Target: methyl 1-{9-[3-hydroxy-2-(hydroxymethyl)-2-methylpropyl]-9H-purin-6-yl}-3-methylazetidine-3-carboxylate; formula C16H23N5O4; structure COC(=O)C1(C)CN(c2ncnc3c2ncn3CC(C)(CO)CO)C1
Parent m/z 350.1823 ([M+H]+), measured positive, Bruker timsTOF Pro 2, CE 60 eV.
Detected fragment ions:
94.0406, 4; 119.0359, 24 C5H3N4+; 121.0516, 12 C5H5N4+; 148.0626, 100 C6H6N5+; 160.0631, 2 C7H6N5+; 173.0706, 3; 174.0780, 2 C8H8N5+; 188.0943, 12 C9H10N5+; 248.1149, 4 C11H14N5O2+
Collision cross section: 186.9
